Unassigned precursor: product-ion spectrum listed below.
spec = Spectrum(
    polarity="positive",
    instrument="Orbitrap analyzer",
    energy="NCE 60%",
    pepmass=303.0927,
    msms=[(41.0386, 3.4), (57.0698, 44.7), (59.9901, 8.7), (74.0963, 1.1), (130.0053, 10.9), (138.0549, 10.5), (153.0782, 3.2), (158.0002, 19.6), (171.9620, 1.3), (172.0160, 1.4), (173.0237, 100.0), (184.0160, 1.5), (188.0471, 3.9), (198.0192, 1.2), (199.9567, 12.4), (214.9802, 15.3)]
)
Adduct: [M+H]+
Formula: C13H19ClN2O2S
Smiles: COc1cc(NC(=S)NCC(C)C)c(OC)cc1Cl
